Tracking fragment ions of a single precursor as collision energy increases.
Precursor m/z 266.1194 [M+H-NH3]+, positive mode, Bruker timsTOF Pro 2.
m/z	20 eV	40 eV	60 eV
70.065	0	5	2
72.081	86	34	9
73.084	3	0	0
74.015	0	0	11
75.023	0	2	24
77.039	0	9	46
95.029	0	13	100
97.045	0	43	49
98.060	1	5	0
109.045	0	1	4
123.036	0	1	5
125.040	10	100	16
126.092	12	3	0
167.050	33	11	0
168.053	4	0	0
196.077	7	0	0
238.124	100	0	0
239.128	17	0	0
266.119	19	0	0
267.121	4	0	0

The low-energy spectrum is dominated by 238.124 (C13H17FNO2+), the high-energy spectrum by 95.029 (C6H4F+).
FORMULA	C14H19FN2O3
NAME	3-[3-(2-fluorophenoxy)propanamido]-2,2-dimethylpropanamide
SMILES	CC(C)(CNC(=O)CCOc1ccccc1F)C(N)=O
